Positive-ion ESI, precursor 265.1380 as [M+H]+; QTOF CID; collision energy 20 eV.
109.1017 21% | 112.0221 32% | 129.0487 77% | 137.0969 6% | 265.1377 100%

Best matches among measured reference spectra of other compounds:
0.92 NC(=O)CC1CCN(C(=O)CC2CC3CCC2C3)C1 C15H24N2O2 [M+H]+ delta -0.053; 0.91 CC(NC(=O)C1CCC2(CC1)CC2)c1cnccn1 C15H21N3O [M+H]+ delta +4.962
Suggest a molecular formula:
C14H20N2OS
Note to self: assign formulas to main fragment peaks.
129.0487 C5H9N2S+; 112.0221 C5H6NS+; 109.1017 C8H13+
Enter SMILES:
Cc1csc(CNC(=O)CC2CC3CCC2C3)n1
